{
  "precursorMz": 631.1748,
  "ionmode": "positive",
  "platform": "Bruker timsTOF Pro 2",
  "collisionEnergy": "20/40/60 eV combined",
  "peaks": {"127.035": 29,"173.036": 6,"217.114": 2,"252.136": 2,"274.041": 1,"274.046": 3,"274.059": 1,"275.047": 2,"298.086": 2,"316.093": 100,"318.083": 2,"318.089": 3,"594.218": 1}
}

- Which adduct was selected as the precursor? [2M+H]+
- So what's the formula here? C13H15F2N3O2S
- Which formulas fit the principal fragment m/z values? 316.093 C13H16F2N3O2S+; 127.035 C7H5F2+
- SMILES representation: CC(C)n1cnc(S(=O)(=O)NCc2cc(F)ccc2F)c1
